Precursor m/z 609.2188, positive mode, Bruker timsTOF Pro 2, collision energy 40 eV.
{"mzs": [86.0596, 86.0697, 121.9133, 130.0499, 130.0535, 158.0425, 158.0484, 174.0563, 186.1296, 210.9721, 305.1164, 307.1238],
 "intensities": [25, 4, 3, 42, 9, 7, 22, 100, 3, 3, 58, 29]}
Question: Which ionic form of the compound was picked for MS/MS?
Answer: [2M+H]+
Question: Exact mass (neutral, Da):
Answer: 304.1059
Question: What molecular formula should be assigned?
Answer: C15H16N2O5
Question: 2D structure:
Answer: COc1ccc2[nH]c(C(=O)N3CCOC(C(=O)O)C3)cc2c1
Question: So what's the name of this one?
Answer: 4-(5-methoxy-1H-indole-2-carbonyl)morpholine-2-carboxylic acid
